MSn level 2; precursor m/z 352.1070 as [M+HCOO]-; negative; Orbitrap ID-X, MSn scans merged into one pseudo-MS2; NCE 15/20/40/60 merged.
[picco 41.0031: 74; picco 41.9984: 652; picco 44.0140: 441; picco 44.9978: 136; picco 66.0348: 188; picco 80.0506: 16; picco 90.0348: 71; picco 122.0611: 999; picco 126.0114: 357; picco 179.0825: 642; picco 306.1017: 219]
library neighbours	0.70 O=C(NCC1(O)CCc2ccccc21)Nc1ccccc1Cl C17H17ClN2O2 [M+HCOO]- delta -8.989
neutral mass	307.1088
candidate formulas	C15H18ClN3O2 (+0.1 ppm), C7H20Cl2FN7O (-0.8 ppm), C11H19FN3O4P (-3.0 ppm), C12H19ClFN3O3 (-3.6 ppm); 19 CHNOPSFCl formulas within 5 ppm
formula	C15H18ClN3O2
fragments	306.1017 C15H17ClN3O2-; 179.0825 C9H11N2O2-; 126.0114 C6H5ClN-; 122.0611 C7H8NO-; 66.0348 C4H4N-; 44.0140 CH2NO-; 41.9984 CNO-; 41.0031 C2HO-
rdbe	8
smiles	Cn1cccc1C(O)CCNC(=O)Nc1ccccc1Cl
